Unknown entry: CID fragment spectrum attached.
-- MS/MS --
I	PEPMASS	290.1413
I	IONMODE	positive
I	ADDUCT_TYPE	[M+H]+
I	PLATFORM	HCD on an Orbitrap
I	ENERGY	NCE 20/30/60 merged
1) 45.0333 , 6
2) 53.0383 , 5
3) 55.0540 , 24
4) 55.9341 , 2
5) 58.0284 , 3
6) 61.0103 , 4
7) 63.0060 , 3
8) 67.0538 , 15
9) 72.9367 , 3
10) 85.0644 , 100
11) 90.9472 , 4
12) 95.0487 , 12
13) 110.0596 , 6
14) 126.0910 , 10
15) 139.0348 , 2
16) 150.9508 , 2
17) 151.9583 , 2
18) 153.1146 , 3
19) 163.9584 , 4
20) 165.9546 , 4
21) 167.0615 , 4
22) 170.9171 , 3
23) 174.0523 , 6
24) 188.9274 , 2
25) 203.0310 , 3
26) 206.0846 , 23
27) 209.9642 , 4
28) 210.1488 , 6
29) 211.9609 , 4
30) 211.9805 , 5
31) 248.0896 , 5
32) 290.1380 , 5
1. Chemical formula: C13H23NO4S
2. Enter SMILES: COC1CC(N(C)C(=O)C2(S(C)(=O)=O)CCCC2)C1
